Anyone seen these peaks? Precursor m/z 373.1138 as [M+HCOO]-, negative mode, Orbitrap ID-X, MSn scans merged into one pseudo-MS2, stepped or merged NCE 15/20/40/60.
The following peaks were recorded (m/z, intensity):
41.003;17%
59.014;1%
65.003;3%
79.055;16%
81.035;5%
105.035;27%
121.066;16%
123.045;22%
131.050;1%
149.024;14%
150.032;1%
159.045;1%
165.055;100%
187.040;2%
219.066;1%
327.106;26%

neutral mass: 328.1158
precursor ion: C16H21O10-
fragments: 165.055 C9H9O3-; 149.024 C8H5O3-; 123.045 C7H7O2-; 121.066 C8H9O-; 105.035 C7H5O-; 81.035 C5H5O-; 79.055 C6H7-; 41.003 C2HO-
formula: C15H20O8
rdbe: 6
class: Carbohydrates and carbohydrate conjugates
groups: ketone; phenol; alcohol; glycoside; benzene ring
smiles: CC(=O)c1c(C)cc(OC2OC(CO)C(O)C(O)C2O)cc1O
